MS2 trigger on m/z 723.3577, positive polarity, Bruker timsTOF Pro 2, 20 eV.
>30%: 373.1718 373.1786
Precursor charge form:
[2M+Na]+
MolecularFormula:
C19H22N6O
Proposed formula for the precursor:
C38H44N12NaO2+
Sum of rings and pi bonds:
12
